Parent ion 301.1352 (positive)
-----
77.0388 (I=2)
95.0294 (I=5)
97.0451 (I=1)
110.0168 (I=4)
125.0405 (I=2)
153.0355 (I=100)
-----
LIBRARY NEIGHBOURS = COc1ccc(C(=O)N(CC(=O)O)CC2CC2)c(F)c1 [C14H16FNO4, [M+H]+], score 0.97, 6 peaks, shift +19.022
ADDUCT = [M+H]+
FORMULA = C17H17FN2O2
DIAGNOSTIC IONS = 77.0388 = phenyl
NAME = N-cyclopropyl-2-fluoro-4-methoxy-N-[(pyridin-2-yl)methyl]benzamide
SMILES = COc1ccc(C(=O)N(Cc2ccccn2)C2CC2)c(F)c1
INSTRUMENT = Bruker timsTOF Pro 2
COLLISION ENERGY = 40 eV
CCS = 166.1
